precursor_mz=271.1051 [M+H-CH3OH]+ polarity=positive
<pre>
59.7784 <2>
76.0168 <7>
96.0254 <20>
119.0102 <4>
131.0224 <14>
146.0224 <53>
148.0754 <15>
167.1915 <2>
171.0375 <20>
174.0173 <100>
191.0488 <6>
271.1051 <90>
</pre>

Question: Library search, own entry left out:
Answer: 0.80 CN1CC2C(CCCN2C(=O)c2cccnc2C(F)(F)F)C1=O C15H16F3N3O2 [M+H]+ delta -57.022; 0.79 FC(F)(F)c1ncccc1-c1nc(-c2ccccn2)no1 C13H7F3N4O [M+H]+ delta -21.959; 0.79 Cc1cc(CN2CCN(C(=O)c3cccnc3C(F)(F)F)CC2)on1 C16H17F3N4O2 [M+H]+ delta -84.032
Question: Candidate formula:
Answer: C14H17F3N2O2
Question: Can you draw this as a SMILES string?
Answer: COC1CCCC(NC(=O)c2cccnc2C(F)(F)F)C1
Question: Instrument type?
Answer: Bruker timsTOF Pro 2
Question: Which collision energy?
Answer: 20/40/60 eV combined
Question: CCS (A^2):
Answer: 148.0
